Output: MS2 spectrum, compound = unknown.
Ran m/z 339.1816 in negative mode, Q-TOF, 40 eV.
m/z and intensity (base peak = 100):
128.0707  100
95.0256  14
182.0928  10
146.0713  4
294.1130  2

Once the [M-H]- adduct is accounted for, M = 339.1816 + 1.0073 = 340.1889 Da.
Of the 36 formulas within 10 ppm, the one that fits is C19H24N4O2 (-3.1 ppm, RDBE 10).
Formulas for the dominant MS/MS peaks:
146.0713 C8H8N3-, loss of C11H15NO2
128.0707 C6H10NO2-, loss of C13H13N3
Which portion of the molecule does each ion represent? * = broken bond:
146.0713 *CC1CC(c2nnc[nH]2)CC1*
Assigned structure Cc1ccc(C=CCC(=O)NCC2CC(c3nnc[nH]3)CC2O)cc1; molecular formula C19H24N4O2.
